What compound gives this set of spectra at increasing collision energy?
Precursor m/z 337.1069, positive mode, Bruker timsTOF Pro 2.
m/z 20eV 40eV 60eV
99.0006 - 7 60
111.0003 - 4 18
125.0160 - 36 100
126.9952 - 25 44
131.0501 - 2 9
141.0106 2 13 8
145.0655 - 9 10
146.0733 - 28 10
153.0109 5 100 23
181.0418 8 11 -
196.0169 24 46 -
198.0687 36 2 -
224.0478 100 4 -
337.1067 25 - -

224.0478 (C11H11ClNO2+) is most intense at low collision energy but is overtaken by 125.0160 (C7H6Cl+) at high collision energy.
Question: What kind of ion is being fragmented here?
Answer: [M+H]+
Question: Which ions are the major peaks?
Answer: 224.0478 C11H11ClNO2+; 198.0687 C10H13ClNO+; 196.0169 C9H7ClNO2+; 181.0418 C10H10ClO+; 153.0109 C8H6ClO+; 141.0106 C7H6ClO+; 126.9952 C6H4ClO+; 125.0160 C7H6Cl+
Question: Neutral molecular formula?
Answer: C15H17ClN4O3
Question: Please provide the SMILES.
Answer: Cc1nc(CNC(=O)N2CCC(Oc3ccc(Cl)cc3)C2)no1
